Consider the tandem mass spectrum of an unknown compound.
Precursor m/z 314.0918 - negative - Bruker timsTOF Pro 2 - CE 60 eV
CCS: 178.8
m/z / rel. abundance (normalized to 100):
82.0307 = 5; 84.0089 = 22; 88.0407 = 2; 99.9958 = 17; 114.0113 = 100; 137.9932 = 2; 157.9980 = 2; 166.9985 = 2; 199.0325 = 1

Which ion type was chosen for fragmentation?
[M-H]-
What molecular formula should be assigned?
C13H18ClN3O4
Give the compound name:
2-{[(4R)-1-(4-chloro-1-methyl-1H-pyrrole-2-carbonyl)-4-hydroxypyrrolidin-3-yl](methyl)amino}acetic acid
Structure, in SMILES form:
CN(CC(=O)O)C1CN(C(=O)c2cc(Cl)cn2C)CC1O
